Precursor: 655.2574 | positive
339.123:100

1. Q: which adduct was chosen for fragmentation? [2M+Na]+
2. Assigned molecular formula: C16H17FN4O2
3. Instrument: Bruker timsTOF Pro 2
4. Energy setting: 20/40/60 eV combined
5. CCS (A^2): 240.4
